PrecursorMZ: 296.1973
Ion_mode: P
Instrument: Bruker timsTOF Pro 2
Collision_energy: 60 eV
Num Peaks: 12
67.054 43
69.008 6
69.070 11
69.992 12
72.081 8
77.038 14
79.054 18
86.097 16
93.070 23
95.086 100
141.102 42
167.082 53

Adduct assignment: [M+H]+
What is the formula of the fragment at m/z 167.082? C8H11N2O2+
Which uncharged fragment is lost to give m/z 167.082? C7H15NO
From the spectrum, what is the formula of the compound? C15H25N3O3
RDBE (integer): 5
What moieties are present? alcohol, urea
Give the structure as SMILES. N(C(=O)NC1CCCCC1CO)c1cc(C(C)(C)C)on1
